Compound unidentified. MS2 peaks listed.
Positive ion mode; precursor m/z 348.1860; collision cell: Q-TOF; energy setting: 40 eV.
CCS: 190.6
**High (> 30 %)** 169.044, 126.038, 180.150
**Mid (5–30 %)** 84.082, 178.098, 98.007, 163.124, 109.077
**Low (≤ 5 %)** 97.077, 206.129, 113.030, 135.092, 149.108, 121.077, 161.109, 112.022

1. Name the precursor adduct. [M+H]+
2. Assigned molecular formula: C17H25N5OS
3. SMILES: O=C(NCC(C)c1nccs1)N1CCC(c2cnn(CC)c2)CC1
4. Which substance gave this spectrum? 4-(1-ethyl-1H-pyrazol-4-yl)-N-[2-(1,3-thiazol-2-yl)propyl]piperidine-1-carboxamide
